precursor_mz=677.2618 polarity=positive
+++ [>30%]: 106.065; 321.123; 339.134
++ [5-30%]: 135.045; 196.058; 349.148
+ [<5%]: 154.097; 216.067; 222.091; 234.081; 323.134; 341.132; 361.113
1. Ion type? [2M+H]+
2. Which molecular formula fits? C19H18N2O4
3. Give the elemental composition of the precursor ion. C38H37N4O8+
4. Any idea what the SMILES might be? O=C(O)c1ccc(CNC(=O)C2CC(=O)N(c3ccccc3)C2)cc1
5. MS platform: Bruker timsTOF Pro 2
6. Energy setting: stepped 20/40/60 eV
7. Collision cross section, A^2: 245.1
